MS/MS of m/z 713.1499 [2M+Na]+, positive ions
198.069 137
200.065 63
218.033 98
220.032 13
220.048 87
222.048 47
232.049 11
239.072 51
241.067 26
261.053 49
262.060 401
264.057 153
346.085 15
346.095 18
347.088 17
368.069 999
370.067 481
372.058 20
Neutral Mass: 345.0802
Formula: C15H20ClNO4S
Fragments: 368.069 C15H20ClNNaO4S+, 262.060 C12H14ClNNaO2+, 198.069 C10H13ClNO+
Smiles: C(C)(C)S(=O)(=O)CC(=O)N1CCCc2c(Cl)ccc(OC)c21
Instrument: Bruker timsTOF Pro 2
Collision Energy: 60 eV
Ccs: 262.5
